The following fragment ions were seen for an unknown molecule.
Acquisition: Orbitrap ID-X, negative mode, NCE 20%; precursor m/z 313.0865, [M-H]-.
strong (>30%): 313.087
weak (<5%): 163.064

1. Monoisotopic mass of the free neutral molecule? 314.0936
2. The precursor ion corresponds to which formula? C13H17N2O5S-
3. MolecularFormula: C13H18N2O5S
4. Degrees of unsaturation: 6
5. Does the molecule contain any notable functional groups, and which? ester; aniline nitrogen; sulfonamide; benzene ring; morpholine
6. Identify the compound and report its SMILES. CCOC(=O)c1ccc(NS(=O)(=O)N2CCOCC2)cc1
